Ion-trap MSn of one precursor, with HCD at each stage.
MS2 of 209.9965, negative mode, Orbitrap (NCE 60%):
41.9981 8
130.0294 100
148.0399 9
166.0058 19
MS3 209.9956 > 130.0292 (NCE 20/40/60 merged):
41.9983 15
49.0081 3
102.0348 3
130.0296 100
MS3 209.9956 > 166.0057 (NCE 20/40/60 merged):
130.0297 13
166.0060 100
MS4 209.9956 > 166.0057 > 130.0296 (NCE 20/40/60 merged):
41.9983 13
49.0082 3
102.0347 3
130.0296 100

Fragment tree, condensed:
C9H5ClNO3- -(CHClO2)-> C8H4NO-
C9H5ClNO3- -(CO2)-> C8H5ClNO- -(ClH)-> C8H4NO-
Identify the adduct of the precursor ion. [M-H]-. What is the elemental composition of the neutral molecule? C9H6ClNO3. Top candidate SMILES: C1(=O)Cc2cc(C(=O)O)c(Cl)cc2N1.
